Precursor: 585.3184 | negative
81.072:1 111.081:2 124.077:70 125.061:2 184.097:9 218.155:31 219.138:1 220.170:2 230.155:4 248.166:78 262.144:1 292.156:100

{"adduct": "[2M-H]-", "formula": "C16H23NO4", "precursor_ion": "C32H45N2O8-", "fragments": "292.156 C16H22NO4-; 248.166 C15H22NO2-; 230.155 C15H20NO-; 218.155 C14H20NO-; 184.097 C9H14NO3-; 124.077 C7H10NO-", "smiles": "C1(C(=O)N2CC(C(=O)O)C(C3CCOC3)C2)CCC2CC21", "instrument": "Bruker timsTOF Pro 2", "collision_energy": "60 eV", "ccs": "245.1"}
